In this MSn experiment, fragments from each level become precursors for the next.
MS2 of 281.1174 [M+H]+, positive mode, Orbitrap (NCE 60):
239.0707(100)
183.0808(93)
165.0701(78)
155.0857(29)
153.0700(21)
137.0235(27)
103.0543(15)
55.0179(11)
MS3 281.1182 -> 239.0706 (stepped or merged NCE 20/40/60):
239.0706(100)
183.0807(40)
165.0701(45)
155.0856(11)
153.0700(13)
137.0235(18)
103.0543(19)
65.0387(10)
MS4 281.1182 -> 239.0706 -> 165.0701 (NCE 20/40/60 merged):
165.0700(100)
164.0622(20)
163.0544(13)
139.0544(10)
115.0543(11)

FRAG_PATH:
C18H17O3+ -(C3H6)-> C15H11O3+
FORMULA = C18H16O3
CLASS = Isoflavonoids / Isoflav-2-enes
SMILES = CC(C)Oc1ccc2c(=O)c(-c3ccccc3)coc2c1
NAME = ipriflavone
